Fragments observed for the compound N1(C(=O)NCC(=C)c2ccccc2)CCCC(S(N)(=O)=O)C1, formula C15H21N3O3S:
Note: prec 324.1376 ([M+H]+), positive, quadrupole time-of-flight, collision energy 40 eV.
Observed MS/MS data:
[82.0656, 0.02]; [84.0816, 1.00]; [110.0607, 0.05]; [115.0546, 0.03]; [117.0707, 0.05]; [127.0876, 0.06]; [134.0972, 0.03]; [142.0656, 0.03];
[148.0439, 0.06]; [165.0704, 0.07]; [191.0500, 0.02]
